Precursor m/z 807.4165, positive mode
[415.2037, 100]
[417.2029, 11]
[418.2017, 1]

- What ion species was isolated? [2M+Na]+
- Formula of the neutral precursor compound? C21H32N2O3S
- Instrument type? Bruker timsTOF Pro 2
- Collision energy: 40 eV
- Collision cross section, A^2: 294.7
